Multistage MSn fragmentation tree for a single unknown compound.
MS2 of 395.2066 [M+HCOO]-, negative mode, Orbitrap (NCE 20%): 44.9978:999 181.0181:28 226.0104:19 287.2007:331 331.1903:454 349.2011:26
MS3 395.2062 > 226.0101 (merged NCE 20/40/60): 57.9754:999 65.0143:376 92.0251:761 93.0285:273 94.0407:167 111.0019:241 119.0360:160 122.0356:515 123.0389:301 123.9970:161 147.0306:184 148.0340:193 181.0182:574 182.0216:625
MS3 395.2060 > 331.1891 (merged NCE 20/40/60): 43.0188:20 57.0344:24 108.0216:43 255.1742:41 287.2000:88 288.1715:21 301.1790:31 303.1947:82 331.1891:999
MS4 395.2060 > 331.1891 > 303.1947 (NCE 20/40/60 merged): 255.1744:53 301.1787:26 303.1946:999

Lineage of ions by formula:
C21H31O7- -(CH4O3)-> C20H27O4- -(CO)-> C19H27O3-
Which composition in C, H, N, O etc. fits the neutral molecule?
C20H30O5
Give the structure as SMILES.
C=C1CCC2C(C)(CO)C(O)CCC2(C)C1CC=C1C(=O)OCC1O
What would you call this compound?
Andrographolide
Source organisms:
Andrographis paniculata
